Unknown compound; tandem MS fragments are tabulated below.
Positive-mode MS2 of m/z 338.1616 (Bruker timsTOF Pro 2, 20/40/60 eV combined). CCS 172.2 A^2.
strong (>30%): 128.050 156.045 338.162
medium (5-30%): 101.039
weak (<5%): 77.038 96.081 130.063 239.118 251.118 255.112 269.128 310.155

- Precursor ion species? [M+H]+
- Empirical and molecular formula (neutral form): C18H19N5O2
- SMILES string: O=C(c1cncc2ccccc12)N1CCCC(O)(Cn2ccnn2)C1
